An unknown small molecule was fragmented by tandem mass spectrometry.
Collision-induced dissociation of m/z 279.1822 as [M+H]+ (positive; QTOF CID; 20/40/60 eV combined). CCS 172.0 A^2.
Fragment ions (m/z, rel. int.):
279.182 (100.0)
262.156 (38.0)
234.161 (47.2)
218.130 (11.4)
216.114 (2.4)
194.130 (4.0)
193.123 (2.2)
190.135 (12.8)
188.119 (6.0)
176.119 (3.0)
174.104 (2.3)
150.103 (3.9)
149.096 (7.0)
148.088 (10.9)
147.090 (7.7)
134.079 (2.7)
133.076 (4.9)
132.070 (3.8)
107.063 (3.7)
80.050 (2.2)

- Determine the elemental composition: C14H22N4O2
- Which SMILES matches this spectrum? Cc1nc(N2CCOCC2)ccc1NC(=O)C(C)(C)N
